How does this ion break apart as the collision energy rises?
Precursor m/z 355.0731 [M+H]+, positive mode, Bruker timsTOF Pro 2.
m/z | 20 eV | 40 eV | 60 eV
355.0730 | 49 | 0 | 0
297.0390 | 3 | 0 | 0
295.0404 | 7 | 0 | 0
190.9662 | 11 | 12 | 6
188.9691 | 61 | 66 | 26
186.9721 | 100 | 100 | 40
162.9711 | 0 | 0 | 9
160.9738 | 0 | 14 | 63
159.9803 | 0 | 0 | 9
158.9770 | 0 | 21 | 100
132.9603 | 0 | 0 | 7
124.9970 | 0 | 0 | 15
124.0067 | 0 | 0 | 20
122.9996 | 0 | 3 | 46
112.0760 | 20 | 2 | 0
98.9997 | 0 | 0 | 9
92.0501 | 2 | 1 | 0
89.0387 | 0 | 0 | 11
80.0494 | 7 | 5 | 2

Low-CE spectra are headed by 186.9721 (C8H5Cl2O+); high-CE spectra are headed by 158.9770 (C7H5Cl2+).
fragments	186.9721 C8H5Cl2O+, 158.9770 C7H5Cl2+, 122.9996 C7H4Cl+, 112.0760 C6H10NO+, 89.0387 C7H5+
formula	C15H16Cl2N4O2
smiles	COC1CN(C(=O)c2ccc(C)c(Cl)c2Cl)CC1c1c[nH]nn1
name	4-[(3S,4S)-1-(2,3-dichloro-4-methylbenzoyl)-4-methoxypyrrolidin-3-yl]-1H-1,2,3-triazole
